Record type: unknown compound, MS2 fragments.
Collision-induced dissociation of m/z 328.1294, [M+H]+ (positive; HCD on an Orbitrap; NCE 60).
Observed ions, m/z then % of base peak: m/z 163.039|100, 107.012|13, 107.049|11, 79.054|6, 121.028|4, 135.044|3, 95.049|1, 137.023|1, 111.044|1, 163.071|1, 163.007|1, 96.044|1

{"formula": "C17H17N3O4", "smiles": "O=C(c1cccc2c1OCCO2)N1CCC(Oc2cnccn2)C1"}
